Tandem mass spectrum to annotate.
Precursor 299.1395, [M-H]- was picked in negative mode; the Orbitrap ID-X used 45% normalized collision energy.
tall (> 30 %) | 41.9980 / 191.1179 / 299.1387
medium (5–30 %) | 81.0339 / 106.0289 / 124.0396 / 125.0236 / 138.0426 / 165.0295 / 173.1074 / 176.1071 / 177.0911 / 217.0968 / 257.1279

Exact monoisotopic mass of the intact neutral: 300.1474
Identify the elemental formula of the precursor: C17H19N2O3-
Major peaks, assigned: 217.0968 C12H13N2O2-; 191.1179 C11H15N2O-; 124.0396 C6H6NO2-; 81.0339 C5H5O-; 41.9980 CNO-
m/z 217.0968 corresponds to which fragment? C12H13N2O2-
Loss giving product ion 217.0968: C5H6O
Informative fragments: 41.9980 = cyanate
What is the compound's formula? C17H20N2O3
Note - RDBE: 9
Which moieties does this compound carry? amide, benzene ring, furan
What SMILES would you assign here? Cc1occc1C(=O)NNC(=O)c1ccc(C(C)(C)C)cc1
